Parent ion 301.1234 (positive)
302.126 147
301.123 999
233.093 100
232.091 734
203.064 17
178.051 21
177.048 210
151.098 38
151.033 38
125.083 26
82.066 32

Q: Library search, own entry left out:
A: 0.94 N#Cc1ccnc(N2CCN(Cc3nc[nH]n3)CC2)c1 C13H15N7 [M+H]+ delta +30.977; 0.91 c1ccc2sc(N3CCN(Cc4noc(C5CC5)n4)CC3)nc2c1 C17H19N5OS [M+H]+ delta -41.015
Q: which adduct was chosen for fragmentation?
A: [M+H]+
Q: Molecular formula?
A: C14H16N6S
Q: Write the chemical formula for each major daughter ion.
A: 232.091 C12H14N3S+; 177.048 C9H9N2S+; 151.098 C7H11N4+
Q: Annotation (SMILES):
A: c1ccc2sc(N3CCN(Cc4nc[nH]n4)CC3)nc2c1
Q: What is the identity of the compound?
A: 2-{4-[(1H-1,2,4-triazol-3-yl)methyl]piperazin-1-yl}-1,3-benzothiazole
Q: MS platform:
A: Bruker timsTOF Pro 2
Q: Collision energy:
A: 20 eV
Q: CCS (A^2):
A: 171.9
